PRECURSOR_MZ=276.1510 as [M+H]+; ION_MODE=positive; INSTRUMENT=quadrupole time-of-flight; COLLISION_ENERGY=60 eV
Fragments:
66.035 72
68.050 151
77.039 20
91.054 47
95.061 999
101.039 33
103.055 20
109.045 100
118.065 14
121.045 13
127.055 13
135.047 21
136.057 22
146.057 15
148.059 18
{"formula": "C15H18FN3O", "smiles": "Cc1n[nH]cc1CN1CCOC(c2cccc(F)c2)C1"}
